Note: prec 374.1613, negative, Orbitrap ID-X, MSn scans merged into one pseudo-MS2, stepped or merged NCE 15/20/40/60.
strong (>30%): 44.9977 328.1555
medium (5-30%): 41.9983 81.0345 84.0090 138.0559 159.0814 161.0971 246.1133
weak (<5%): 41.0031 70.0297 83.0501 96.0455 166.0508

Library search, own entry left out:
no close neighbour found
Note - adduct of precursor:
[M+HCOO]-
Monoisotopic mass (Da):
329.1627
Which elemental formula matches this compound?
C19H23NO4
Top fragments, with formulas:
328.1555 C19H22NO4-; 246.1133 C14H16NO3-; 161.0971 C11H13O-; 159.0814 C11H11O-; 138.0559 C7H8NO2-; 84.0090 C3H2NO2-; 81.0345 C5H5O-; 41.9983 CNO-
What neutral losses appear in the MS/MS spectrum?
CH2O2 (formic acid from the adduct) to 328.1555
What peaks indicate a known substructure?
41.9983 = cyanate
Compute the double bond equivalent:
9
What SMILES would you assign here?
Cc1ccc(C(O)CNC(=O)C2(c3ccccc3)CCOCC2)o1
